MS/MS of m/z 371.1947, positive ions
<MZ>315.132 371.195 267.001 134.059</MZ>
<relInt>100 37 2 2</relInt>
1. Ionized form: [M+Na]+
2. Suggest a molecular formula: C19H28N2O4
3. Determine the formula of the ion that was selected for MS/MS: C19H28N2NaO4+
4. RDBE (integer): 7
5. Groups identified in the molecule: ester, methoxy, urea, benzene ring, piperidine
6. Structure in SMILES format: COc1ccc(CNC(=O)N2CCC(C(=O)OC(C)(C)C)CC2)cc1
7. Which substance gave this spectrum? tert-butyl 1-{[(4-methoxyphenyl)methyl]carbamoyl}piperidine-4-carboxylate
8. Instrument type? Bruker timsTOF Pro 2
9. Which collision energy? 20 eV
10. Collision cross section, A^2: 180.9
